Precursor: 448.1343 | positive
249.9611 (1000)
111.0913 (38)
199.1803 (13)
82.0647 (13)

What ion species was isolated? [M+H]+
Monoisotopic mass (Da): 447.1270
Write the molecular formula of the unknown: C20H26BrN5O2
Write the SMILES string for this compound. CCCC(C)NC(=O)C1CCCN(C(=O)c2ccc(Br)cc2-n2cncn2)C1
Instrument: Orbitrap ID-X
Energy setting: 30% (normalized)
